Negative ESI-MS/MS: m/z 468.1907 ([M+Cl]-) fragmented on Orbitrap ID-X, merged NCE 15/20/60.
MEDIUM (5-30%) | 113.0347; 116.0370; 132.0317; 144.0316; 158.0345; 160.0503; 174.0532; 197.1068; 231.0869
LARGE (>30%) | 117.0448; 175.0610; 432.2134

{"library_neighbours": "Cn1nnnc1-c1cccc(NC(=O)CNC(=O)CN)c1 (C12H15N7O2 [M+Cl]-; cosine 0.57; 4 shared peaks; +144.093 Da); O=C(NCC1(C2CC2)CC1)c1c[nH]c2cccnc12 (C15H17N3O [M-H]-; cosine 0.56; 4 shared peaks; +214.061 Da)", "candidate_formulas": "C22H31N3O6 (0.0 ppm), C23H27N7O2 (-3.1 ppm), C22H34ClF2NO3 (+4.1 ppm); 52 CHNOPSFCl formulas within 5 ppm", "formula": "C23H27N7O2", "precursor_ion": "C23H27ClN7O2-", "fragments": "432.2134 C23H26N7O2-, 117.0448 C7H5N2-, 116.0370 C7H4N2-, 113.0347 C4H5N2O2-", "groups": "amide; aniline nitrogen; benzene ring", "smiles": "CCC(=O)NNC(=O)c1ccc(-n2nnnc2C2(Nc3ccccc3)CCCCC2)cc1"}
